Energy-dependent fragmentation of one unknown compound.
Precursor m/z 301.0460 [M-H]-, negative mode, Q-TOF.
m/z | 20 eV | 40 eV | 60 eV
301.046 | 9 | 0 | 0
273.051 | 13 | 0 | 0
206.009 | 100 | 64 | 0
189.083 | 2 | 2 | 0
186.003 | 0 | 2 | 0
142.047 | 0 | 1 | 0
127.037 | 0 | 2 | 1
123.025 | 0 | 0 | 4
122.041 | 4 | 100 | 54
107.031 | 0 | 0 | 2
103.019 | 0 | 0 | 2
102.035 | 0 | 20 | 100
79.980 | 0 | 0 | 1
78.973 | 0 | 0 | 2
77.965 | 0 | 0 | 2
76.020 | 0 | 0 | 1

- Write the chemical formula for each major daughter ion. 273.051 C11H11F2N2O2S-, 206.009 C7H6F2NO2S-
- Formula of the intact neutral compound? C12H12F2N2O3S
- In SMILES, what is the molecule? c1cc(C(F)F)ccc1S(=O)(=O)NCCc1cnoc1
